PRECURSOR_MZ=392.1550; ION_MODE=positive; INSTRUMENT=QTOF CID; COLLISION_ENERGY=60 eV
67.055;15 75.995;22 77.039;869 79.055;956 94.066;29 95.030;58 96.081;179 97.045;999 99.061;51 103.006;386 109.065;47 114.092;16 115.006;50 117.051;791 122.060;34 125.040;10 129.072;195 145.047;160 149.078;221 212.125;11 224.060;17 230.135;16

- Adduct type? [M+H]+
- Monoisotopic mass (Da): 391.1474
- Which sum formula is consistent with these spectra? C17H24ClF2N3O3
- Assign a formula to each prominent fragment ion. 117.051 C6H7F2+, 103.006 C3H4ClN2+, 97.045 C6H6F+, 79.055 C6H7+, 77.039 C6H5+
- 2D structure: COC1(C(=O)NC2CC(Cn3cc(Cl)cn3)CC2O)CCC(F)(F)CC1
